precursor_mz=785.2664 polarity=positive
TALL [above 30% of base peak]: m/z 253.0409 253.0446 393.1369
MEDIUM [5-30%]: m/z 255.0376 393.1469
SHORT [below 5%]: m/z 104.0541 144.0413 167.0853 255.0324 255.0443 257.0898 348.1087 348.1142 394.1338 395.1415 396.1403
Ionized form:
[2M+H]+
Based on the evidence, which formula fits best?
C21H20N4O2S
Identify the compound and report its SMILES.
O=C1NCC2C1CCCN2C(=O)c1cn(-c2ccccc2)nc1-c1cccs1
Instrument:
Bruker timsTOF Pro 2
Collision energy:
60 eV
